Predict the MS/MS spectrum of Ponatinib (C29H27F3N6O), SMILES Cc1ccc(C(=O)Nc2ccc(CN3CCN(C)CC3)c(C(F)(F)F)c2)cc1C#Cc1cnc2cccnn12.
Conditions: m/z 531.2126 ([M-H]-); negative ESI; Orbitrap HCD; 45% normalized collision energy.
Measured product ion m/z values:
200.032/6 (C9H5F3NO-)|231.080/70|232.088/9 (C15H10N3-)|263.069/4 (C15H10F3O-)|298.117/3 (C14H15F3N3O-)|431.112/19 (C24H14F3N4O-)|432.120/100|531.212/16 (C29H26F3N6O-)
